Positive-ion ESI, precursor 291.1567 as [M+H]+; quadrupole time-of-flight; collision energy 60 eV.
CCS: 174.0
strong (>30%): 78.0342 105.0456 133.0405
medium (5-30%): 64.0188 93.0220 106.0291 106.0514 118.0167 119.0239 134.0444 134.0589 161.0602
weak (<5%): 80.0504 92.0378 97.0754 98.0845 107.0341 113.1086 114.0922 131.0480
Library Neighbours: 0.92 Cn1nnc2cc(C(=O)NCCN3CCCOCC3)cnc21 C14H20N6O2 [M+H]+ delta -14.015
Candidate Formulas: C13H18N6O2 (+1.0 ppm), C7H20F2N6O4 (-6.8 ppm), C15H27ClOS (+8.0 ppm), C14H27O2PS (+8.6 ppm), C13H20F6 (+8.6 ppm); 22 CHNOPSFCl formulas within 10 ppm
Formula: C13H18N6O2
Fragments: 114.0922 C6H12NO+, 97.0754 C5H9N2+, 78.0342 C5H4N+, 64.0188 C4H2N+
Groups: amide, pyridine
Smiles: CC(C)C(=O)NCCNC(=O)c1cnc2c(c1)nnn2C
Name: 2-methyl-N-[2-({3-methyl-3H-[1,2,3]triazolo[4,5-b]pyridin-6-yl}formamido)ethyl]propanamide
